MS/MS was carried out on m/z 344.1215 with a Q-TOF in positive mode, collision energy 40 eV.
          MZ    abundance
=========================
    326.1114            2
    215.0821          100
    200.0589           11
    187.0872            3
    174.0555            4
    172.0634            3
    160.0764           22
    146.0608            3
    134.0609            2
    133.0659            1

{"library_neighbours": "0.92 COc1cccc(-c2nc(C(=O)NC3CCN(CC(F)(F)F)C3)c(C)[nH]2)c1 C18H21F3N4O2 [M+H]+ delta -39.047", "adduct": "[M+H]+", "candidate_formulas": "C10H22N3O8P (-0.7 ppm), C18H15F2N3O2 (+2.9 ppm), C11H26N3O3PS2 (-3.2 ppm), C11H21NO11 (+8.1 ppm); 70 CHNOPSFCl formulas within 10 ppm", "formula": "C18H15F2N3O2", "fragments": "215.0821 C12H11N2O2+; 187.0872 C11H11N2O+", "smiles": "COc1cccc(-c2nc(C(=O)Nc3ccc(F)cc3F)c(C)[nH]2)c1", "name": "N-(2,4-difluorophenyl)-2-(3-methoxyphenyl)-5-methyl-1H-imidazole-4-carboxamide"}
